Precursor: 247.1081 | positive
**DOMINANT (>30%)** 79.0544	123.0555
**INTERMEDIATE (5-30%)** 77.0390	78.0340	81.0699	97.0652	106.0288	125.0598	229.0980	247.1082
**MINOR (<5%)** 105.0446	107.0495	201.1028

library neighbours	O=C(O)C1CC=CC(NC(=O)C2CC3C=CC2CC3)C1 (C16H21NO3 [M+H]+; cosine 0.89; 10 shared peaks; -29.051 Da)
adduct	[M+H]+
neutral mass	246.1004
candidate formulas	C13H14N2O3 (+1.5 ppm), C11H16F2N2S (+2.4 ppm), C12H19ClO3 (-5.9 ppm), C13H14F4 (-9.5 ppm); 16 CHNOPSFCl formulas within 10 ppm
formula	C13H14N2O3
fragments	123.0555 C6H7N2O+; 106.0288 C6H4NO+; 79.0544 C6H7+
smiles	O=C(NC1CC(C(=O)O)C2CC12)c1ccccn1
instrument	Bruker timsTOF Pro 2
collision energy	20 eV
ccs	153.4
